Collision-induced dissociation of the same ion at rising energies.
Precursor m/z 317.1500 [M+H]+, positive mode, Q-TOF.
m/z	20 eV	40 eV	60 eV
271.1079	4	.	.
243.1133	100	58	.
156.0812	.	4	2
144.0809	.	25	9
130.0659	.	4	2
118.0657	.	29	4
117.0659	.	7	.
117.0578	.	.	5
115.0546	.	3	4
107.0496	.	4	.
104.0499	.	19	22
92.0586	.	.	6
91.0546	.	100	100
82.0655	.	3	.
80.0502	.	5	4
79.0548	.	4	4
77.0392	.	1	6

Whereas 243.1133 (C14H15N2O2+) is the most intense fragment under gentle conditions, 91.0546 (C7H7+) prevails under harsh ones.
FORMULA	C17H20N2O4
SMILES	CCOC(C(=O)N1CC(c2cc(CO)on2)C1)c1ccccc1
